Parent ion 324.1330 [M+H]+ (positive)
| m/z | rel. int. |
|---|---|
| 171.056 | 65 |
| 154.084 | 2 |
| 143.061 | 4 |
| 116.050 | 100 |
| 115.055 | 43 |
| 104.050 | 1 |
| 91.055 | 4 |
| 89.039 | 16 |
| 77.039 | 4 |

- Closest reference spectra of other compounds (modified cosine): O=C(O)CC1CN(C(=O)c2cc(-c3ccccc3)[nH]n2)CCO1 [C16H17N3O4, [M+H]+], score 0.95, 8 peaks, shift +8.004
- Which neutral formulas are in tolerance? C16H19F2N3S (-3.3 ppm), C16H16F3N3O (+3.6 ppm), C12H23Cl2N5O (-6.9 ppm); 42 CHNOPSFCl formulas within 10 ppm
- What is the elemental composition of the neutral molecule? C16H16F3N3O
- Precursor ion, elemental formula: C16H17F3N3O+
- Structure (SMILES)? O=C(c1cc(-c2ccccc2)[nH]n1)N1CCCC(C(F)(F)F)C1
- MS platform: Bruker timsTOF Pro 2
- Collision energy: 60 eV
- CCS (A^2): 171.1
